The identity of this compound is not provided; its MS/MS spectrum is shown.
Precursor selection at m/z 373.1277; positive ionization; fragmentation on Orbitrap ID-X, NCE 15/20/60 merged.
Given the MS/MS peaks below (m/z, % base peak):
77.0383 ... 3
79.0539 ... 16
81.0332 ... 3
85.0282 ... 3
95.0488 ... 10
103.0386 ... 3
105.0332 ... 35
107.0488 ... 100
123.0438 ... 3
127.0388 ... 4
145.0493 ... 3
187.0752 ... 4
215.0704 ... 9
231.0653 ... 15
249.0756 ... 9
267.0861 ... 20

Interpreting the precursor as [M+H-H2O]+ gives M = 373.1277 + 17.0033, i.e. 390.1310 Da.
Mass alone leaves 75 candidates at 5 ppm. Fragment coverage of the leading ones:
C18H24F2O5S -0.7 ppm, 100%
C14H15FN10O3 -0.7 ppm, 92%
C20H22O8 -1.2 ppm, 100%
C14H23N4O7P +1.4 ppm, 100%
C12H25F2N4O4PS +2.0 ppm, 98%
Equal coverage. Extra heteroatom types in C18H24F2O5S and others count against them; C20H22O8 stands (-1.2 ppm, RDBE 10).
Here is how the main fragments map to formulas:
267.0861 C13H15O6+, loss of C7H6O
231.0653 C13H11O4+, loss of C7H10O3
107.0488 C7H7O+, loss of C13H14O6
105.0332 C7H5O+, loss of C13H16O6; benzoyl
79.0539 C6H7+, loss of C14H14O7
Structural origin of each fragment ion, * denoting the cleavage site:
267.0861 *C1OC(COC(=O)c2ccccc2)C(O)C(O)C1O
107.0488 *c1ccccc1CO
105.0332 *C(=O)c1ccccc1
79.0539 *c1ccccc1
Classify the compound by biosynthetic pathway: Shikimates and Phenylpropanoids; Phenolic acids (C6-C1); Simple phenolic acids
Matched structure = Populin, C20H22O8, O=C(OCC1OC(Oc2ccccc2CO)C(O)C(O)C1O)c1ccccc1
